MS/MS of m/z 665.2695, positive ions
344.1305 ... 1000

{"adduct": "[2M+Na]+", "formula": "C17H23NO3S", "precursor_ion": "C34H46N2NaO6S2+", "instrument": "Bruker timsTOF Pro 2", "collision_energy": "20 eV", "ccs": "250.6"}
